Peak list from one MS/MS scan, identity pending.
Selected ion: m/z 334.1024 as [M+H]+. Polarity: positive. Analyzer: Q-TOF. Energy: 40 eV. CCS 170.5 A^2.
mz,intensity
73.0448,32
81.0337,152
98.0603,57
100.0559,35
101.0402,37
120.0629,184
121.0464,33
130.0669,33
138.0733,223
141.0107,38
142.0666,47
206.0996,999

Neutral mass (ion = [M+H]+): 334.1024 - 1.0073 = 333.0951 Da.
My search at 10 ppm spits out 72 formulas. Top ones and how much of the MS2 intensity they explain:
C11H19F3NO5P -0.5 ppm, 100%
C10H15F4N3O5 +1.0 ppm, 100%
C15H18ClF2NO3 +2.4 ppm, 100%
C13H14F3N3O4 +4.5 ppm, 100%
C13H15ClF3N5 -5.1 ppm, 100%
Coverage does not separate C15H18ClF2NO3 from C10H15F4N3O5; the formula is C15H18ClF2NO3 (+2.4 ppm, RDBE 6).
What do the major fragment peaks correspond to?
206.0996 C9H14F2NO2+, loss of C6H5ClO
138.0733 C5H10F2NO+, loss of C10H9ClO2
120.0629 C5H8F2N+, loss of C10H11ClO3
98.0603 C5H8NO+, loss of C10H11ClF2O2
81.0337 C5H5O+, loss of C10H14ClF2NO2
Interpreted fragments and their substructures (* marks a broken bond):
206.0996 *CCCC(=O)N1CC(F)(F)CC1CO
138.0733 *N1CC(F)(F)CC1CO
120.0629 *CC1CC(F)(F)CN1*
Result: 4-(2-chlorophenoxy)-1-[4,4-difluoro-2-(hydroxymethyl)pyrrolidin-1-yl]butan-1-one | C15H18ClF2NO3 | O=C(CCCOc1ccccc1Cl)N1CC(F)(F)CC1CO
